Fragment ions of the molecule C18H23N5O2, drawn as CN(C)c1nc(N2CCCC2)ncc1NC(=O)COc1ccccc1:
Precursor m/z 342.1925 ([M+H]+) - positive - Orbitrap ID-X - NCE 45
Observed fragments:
strong (>30%): 342.192 [C18H24N5O2+] 194.139 [C9H16N5+] 178.108 [C8H12N5+] 220.155 [C11H18N5+] 206.140 [C10H16N5+] 234.134 [C11H16N5O+] 221.127 [C10H15N5O+] 179.116 [C8H13N5+] 248.150 [C12H18N5O+] 208.155 [C10H18N5+] 151.073 164.092 [C7H10N5+]
